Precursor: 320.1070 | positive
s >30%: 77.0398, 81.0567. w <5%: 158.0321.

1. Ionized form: [M+H]+
2. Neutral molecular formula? C15H17N3O3S
3. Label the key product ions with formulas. 81.0567 C5H7N+, 77.0398 C6H5+
4. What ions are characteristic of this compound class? 77.0398 = phenyl
5. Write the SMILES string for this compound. C1CCN(S(=O)(=O)c2ccc(C#N)c(C)c2)C2CNC(=O)C12
6. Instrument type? Bruker timsTOF Pro 2
7. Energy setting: 40 eV
8. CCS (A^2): 254.8
